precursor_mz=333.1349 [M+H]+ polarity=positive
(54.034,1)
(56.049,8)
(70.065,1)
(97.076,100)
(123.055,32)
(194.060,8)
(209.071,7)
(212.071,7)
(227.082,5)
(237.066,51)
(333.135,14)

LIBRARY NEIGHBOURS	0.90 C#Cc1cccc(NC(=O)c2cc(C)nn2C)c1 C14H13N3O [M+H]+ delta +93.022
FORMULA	C19H16N4O2
PRECURSOR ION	C19H17N4O2+
FRAGMENTS	237.066 C14H9N2O2+; 209.071 C13H9N2O+; 194.060 C13H8NO+; 123.055 C6H7N2O+; 97.076 C5H9N2+
SMILES	Cc1cc(C(=O)Nc2cccc(-c3nc4ccccc4o3)c2)n(C)n1
INSTRUMENT	Orbitrap ID-X
COLLISION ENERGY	NCE 45%
